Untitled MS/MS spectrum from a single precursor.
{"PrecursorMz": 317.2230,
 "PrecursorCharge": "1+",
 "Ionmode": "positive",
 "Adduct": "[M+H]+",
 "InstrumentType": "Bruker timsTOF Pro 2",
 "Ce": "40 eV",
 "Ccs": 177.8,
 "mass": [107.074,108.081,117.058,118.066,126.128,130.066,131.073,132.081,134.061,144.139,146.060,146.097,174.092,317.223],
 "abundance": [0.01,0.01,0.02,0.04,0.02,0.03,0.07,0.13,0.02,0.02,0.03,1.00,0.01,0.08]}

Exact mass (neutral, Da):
316.2151
Give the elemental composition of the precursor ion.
C19H29N2O2+
Suggest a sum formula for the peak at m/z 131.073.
C9H9N+
The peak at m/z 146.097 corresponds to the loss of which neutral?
C9H17NO2
Anyone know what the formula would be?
C19H28N2O2
Total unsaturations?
7
What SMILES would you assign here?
OC1CCN(C(=O)C2CCN(C)c3ccccc32)CC(C)(C)C1
